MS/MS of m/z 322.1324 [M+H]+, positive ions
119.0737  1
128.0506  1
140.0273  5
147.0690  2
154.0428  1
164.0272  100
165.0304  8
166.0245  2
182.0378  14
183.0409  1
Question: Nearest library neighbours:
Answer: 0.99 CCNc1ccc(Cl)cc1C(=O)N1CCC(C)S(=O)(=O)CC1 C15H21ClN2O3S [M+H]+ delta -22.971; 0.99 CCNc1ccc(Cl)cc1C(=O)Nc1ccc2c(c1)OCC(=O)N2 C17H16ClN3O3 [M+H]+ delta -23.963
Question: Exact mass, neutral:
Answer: 321.1244
Question: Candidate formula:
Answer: C16H20ClN3O2
Question: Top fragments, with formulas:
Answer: 182.0378 C9H9ClNO+; 164.0272 C9H7ClN+; 140.0273 C7H7ClN+
Question: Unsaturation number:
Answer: 8
Question: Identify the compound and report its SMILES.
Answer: CCNc1ccc(Cl)cc1C(=O)N1CCN(C2CC2)C(=O)C1
Question: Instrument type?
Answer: Bruker timsTOF Pro 2
Question: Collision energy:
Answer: 40 eV
Question: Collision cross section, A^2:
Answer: 175.5
